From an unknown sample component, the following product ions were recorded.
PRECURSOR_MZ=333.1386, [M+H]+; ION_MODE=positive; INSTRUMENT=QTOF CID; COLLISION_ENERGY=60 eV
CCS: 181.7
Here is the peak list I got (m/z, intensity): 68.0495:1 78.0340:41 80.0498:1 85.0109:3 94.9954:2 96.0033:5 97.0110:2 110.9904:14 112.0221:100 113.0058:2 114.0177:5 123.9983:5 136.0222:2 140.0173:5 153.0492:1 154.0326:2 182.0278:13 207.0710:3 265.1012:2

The [M+H]+ assignment implies a neutral mass of 333.1386 - 1.0073 = 332.1313 Da.
Mass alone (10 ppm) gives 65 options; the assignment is C16H20N4O2S, error +1.9 ppm, RDBE 9.
Diagnostic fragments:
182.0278 C8H8NO2S+, loss of C8H13N3
140.0173 C6H6NOS+, loss of C10H15N3O
112.0221 C5H6NS+, loss of C11H15N3O2
110.9904 C5H3OS+, loss of C11H18N4O
96.0033 C5H4S+, loss of C11H17N4O2
78.0340 C5H4N+, loss of C11H17N3O2S
So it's CC(=O)NCc1ccc(C(=O)N2CCCC2Cn2cccn2)s1, which fits C16H20N4O2S.
